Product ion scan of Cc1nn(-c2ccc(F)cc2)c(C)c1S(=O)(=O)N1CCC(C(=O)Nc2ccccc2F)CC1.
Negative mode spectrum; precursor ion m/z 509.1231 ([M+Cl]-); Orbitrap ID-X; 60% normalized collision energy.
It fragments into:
m/z & int & assignment \\
110.0406 & 20 & C6H5FN- \\
189.0824 & 57 &  \\
253.0444 & 26 &  \\
268.0548 & 100 &  \\
